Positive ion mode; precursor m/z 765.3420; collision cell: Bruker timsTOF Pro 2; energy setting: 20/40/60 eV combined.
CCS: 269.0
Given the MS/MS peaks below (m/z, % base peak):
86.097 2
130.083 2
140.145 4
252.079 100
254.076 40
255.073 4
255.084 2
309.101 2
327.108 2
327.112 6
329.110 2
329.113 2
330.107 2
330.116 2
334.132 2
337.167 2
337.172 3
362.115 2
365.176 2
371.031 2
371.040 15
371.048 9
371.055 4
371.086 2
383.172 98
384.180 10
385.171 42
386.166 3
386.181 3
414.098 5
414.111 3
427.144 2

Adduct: [2M+H]+
Fragments: 252.079 C13H15ClNO2+
Formula: C19H27ClN2O4
Rdbe: 7
Smiles: CCC(C)N(CC(=O)O)C(=O)c1cc(NC(=O)CC(C)(C)C)ccc1Cl
